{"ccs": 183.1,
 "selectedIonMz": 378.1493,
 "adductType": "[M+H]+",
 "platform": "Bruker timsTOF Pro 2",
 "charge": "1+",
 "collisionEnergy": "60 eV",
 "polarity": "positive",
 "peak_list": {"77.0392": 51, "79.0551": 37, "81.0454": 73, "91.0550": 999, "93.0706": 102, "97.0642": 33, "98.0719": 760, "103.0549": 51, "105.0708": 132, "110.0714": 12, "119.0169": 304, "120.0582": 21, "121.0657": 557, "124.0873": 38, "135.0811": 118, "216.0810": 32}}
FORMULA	C18H23N3O4S
FRAGMENTS	135.0811 C9H11O+, 121.0657 C8H9O+, 119.0169 C4H7O2S+, 105.0708 C8H9+, 98.0719 C4H8N3+, 93.0706 C7H9+, 91.0550 C7H7+, 81.0454 C4H5N2+
GROUPS	amide; sulfone; methoxy; benzene ring; pyrazole
SMILES	c1ccc(OC)c(CCC(=O)Nc2cc(C)nn2C2CCS(=O)(=O)C2)c1
